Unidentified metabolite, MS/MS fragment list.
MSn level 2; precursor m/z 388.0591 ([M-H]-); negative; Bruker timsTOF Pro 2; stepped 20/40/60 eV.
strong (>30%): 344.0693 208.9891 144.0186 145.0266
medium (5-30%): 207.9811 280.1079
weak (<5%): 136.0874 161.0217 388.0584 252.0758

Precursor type [M-H]-; M(neutral) = 388.0591 + 1.0073 = 389.0664 Da.
179 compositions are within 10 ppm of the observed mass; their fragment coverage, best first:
C18H16FN3O2S2 -1.1 ppm, 100%
C14H17Cl2N5O4 +1.6 ppm, 100%
C15H14F3N3O4S +1.7 ppm, 100%
Fragment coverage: C15H14F3N3O4S equals C14H17Cl2N5O4. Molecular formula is C15H14F3N3O4S (+1.7 ppm, RDBE 9).
With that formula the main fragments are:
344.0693 C14H13F3N3O2S-, loss of carbon dioxide (CO2)
208.9891 C7H4F3O2S-, loss of C8H9N3O2
145.0266 C7H4F3-, loss of C8H9N3O4S
136.0874 C7H10N3-, loss of C8H3F3O4S
Candidate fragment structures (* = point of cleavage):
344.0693 *c1ccc(S(=O)(=O)Nc2cc3n(n2)CCCC3)cc1C(F)(F)F
208.9891 *c1ccc(S(*)(=O)=O)cc1C(F)(F)F
145.0266 *c1ccc(*)c(C(F)(F)F)c1
136.0874 *Nc1cc2n(n1)CCCC2
The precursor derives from 4-({4H,5H,6H,7H-pyrazolo[1,5-a]pyridin-2-yl}sulfamoyl)-2-(trifluoromethyl)benzoic acid (C15H14F3N3O4S), SMILES O=C(O)c1ccc(S(=O)(=O)Nc2cc3n(n2)CCCC3)cc1C(F)(F)F.
